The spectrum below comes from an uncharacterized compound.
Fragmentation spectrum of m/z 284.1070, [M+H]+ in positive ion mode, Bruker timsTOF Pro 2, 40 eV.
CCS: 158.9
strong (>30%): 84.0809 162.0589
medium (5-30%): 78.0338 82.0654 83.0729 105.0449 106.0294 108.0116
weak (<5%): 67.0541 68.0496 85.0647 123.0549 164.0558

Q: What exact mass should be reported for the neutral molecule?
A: 283.0991
Q: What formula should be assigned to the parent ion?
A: C12H18N3O3S+
Q: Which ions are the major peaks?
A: 162.0589 C6H12NO2S+, 108.0116 C2H6NO2S+, 106.0294 C6H4NO+, 105.0449 C6H5N2+, 84.0809 C5H10N+, 83.0729 C5H9N+, 82.0654 C5H8N+, 78.0338 C5H4N+
Q: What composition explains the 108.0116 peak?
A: C2H6NO2S+
Q: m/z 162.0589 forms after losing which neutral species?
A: C6H6N2O
Q: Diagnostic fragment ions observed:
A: 84.0809 = tetrahydropyridinium (piperidine type)
Q: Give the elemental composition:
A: C12H17N3O3S
Q: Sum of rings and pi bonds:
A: 6
Q: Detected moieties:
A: amide, sulfonamide, pyridine, piperidine
Q: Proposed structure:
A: CS(=O)(=O)N1CCCC(NC(=O)c2ccccn2)C1
